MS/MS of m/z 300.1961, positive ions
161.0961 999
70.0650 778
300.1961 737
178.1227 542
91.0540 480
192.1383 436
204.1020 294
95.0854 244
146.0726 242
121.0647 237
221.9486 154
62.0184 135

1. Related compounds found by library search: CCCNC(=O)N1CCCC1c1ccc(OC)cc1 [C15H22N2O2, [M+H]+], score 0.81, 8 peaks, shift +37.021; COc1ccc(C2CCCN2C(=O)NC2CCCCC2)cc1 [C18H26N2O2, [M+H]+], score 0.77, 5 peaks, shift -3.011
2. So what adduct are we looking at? [M+H-H2O]+
3. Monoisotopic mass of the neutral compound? 317.1991
4. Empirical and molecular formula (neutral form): C19H27NO3
5. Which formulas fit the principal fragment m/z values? 204.1020 C12H14NO2+; 192.1383 C12H18NO+; 178.1227 C11H16NO+; 161.0961 C11H13O+; 146.0726 C10H10O+; 95.0854 C7H11+; 91.0540 C7H7+; 70.0650 C4H8N+
6. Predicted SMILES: COc1ccccc1C1CCCN1C(=O)CC1(O)CCCCC1
7. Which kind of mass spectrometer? Orbitrap ID-X
8. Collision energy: NCE 20/30/60 merged
